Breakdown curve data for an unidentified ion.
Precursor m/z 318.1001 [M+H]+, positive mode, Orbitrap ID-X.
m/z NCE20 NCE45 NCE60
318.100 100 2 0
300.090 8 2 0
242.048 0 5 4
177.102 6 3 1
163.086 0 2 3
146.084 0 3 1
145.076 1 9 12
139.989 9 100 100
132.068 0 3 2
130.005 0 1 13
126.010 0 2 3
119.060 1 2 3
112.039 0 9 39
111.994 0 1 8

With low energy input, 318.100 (C16H17ClN3O2+) is the prominent product ion; with high energy input, 139.989 (C6H3ClNO+) is.
FRAGMENTS	145.076 C9H9N2+; 139.989 C6H3ClNO+
FORMULA	C16H16ClN3O2
SMILES	c1(C(=O)Nc2ccccc2N2CCOCC2)cccnc1Cl
